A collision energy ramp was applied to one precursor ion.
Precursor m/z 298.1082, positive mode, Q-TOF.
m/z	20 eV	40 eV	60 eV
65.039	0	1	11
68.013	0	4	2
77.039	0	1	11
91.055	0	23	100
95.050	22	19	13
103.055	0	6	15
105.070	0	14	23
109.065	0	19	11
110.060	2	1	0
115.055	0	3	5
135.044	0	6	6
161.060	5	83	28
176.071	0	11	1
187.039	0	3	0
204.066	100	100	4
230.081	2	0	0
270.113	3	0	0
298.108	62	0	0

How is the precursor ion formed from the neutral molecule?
[M+H]+
Base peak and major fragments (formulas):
204.066 C11H10NO3+; 176.071 C10H10NO2+; 161.060 C10H9O2+; 103.055 C8H7+; 95.050 C6H7O+; 77.039 C6H5+; 65.039 C5H5+
Assigned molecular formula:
C17H15NO4
Predicted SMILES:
Cc1ccc2oc(C(=O)NC(C)c3ccco3)cc(=O)c2c1
What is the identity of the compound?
N-[1-(furan-2-yl)ethyl]-6-methyl-4-oxo-4H-chromene-2-carboxamide
